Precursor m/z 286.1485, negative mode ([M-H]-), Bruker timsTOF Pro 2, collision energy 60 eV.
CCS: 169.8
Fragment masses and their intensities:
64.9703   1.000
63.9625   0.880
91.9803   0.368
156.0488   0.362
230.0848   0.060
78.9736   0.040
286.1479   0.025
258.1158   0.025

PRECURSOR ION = C14H24NO3S-
FORMULA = C14H25NO3S
RDBE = 3
SMILES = CC1OCCC1S(=O)(=O)NCC1(C2CCC2)CCC1
NAME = N-({[1,1'-bi(cyclobutane)]-1-yl}methyl)-2-methyloxolane-3-sulfonamide
